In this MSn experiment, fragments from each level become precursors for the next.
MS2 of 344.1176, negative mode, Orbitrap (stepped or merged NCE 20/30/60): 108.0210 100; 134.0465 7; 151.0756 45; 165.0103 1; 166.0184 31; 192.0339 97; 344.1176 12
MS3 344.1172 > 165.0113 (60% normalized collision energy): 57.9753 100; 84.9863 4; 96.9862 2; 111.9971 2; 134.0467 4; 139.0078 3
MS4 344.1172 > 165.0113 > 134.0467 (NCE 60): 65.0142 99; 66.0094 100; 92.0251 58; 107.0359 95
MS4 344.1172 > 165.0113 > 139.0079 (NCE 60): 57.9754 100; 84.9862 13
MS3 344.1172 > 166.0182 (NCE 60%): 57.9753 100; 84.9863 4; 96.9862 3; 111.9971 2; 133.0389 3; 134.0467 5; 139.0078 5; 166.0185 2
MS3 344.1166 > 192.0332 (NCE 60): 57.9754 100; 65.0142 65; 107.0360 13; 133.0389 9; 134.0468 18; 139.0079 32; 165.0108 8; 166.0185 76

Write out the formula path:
C16H18N5O2S- -(C11H15O2)-> C5H3N5S- -(CN)-> C4H3N4S-
C16H18N5O2S- -(C11H14O2)-> C5H4N5S-
adduct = [M-H]-
formula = C16H19N5O2S
smiles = CCCOc1ccc(OCCSc2nc3ncnc(N)c3[nH]2)cc1
